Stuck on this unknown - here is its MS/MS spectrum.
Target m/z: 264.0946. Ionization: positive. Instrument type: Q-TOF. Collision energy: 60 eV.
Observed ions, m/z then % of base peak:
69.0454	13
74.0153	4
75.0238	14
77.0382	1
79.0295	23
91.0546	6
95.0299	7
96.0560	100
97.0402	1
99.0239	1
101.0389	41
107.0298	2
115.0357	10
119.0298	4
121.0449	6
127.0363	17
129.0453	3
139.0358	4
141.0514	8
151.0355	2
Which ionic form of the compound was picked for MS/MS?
[M+H]+
Neutral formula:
C13H11F2N3O
Proposed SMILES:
O=C(CCc1cccc(F)c1F)Nc1cnccn1
